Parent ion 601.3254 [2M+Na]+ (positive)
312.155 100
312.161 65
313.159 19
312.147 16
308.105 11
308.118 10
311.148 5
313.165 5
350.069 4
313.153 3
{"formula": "C17H23NO3", "fragments": "312.155 C17H23NNaO3+", "rdbe": "7", "instrument": "Bruker timsTOF Pro 2", "collision_energy": "20 eV", "ccs": "240.4"}
